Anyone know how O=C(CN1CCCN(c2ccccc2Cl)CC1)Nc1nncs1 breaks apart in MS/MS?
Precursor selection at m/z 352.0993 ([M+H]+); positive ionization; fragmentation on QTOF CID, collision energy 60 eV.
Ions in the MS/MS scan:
#	m/z	Relative [%]	Annotation
1	111.000	39	C6H4Cl+
2	130.066	41	C9H8N+
3	138.011	100	C7H5ClN+
4	139.010	14
5	140.026	16	C7H7ClN+
6	144.081	14	C10H10N+
7	166.042	13	C9H9ClN+
8	180.058	21	C10H11ClN+
CCS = 178.9
